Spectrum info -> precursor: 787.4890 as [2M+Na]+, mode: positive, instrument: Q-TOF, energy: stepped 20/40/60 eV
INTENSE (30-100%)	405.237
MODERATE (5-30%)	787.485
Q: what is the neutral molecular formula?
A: C21H30N6O
Q: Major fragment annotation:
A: 405.237 C21H30N6NaO+
Q: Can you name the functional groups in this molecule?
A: amide, tertiary amine, pyridine, pyrrolidine, pyrimidine
Q: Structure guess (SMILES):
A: Cc1ccc(CN(C)C(=O)c2nc(C)c(C)c(N3CCC(N(C)C)C3)n2)nc1
